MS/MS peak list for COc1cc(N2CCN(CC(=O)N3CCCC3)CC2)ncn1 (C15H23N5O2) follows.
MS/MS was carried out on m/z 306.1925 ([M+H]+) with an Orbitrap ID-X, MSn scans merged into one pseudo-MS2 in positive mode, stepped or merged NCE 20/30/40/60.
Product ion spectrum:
M/Z = 42.0338 70.0286 82.0649 84.0805 109.0759 111.0551 126.0661 137.0708 152.0817 178.0975 207.1243 306.1928
Relative = 5 4 11 3 7 41 4 17 73 51 90 100
